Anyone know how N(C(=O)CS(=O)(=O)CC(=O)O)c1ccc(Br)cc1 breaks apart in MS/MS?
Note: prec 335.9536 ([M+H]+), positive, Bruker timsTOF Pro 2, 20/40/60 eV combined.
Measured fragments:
68.998 | 13
93.058 | 60 C6H7N+
104.050 | 25 C7H6N+
104.965 | 24 C2HO3S+
105.057 | 30 C7H7N+
133.052 | 100 C8H7NO+
171.976 | 81 C6H7BrN+
275.932 | 29 C8H7BrNO3S+
317.943 | 57 C10H9BrNO4S+
Collision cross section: 165.3
